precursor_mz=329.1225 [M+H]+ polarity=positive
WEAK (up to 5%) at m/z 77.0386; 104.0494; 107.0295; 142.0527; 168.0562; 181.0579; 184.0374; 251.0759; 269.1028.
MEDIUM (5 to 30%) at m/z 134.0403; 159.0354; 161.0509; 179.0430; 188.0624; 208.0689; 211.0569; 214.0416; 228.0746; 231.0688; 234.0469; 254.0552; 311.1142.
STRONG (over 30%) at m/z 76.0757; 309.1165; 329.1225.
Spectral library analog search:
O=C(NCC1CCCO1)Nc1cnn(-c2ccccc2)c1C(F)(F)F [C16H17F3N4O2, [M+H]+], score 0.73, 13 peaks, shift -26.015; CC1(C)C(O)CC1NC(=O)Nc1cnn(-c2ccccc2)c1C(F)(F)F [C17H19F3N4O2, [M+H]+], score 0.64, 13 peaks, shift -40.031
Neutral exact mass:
328.1147
Composition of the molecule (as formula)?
C14H15F3N4O2
Interpreted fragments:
309.1165 C14H15F2N4O2+; 188.0624 C10H7FN3+; 76.0757 C3H10NO+
Which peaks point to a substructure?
77.0386 = phenyl
What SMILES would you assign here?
C(O)C(C)NC(=O)Nc1cnn(-c2ccccc2)c1C(F)(F)F
Instrument:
Bruker timsTOF Pro 2
CE:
20/40/60 eV combined
Collision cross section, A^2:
170.3
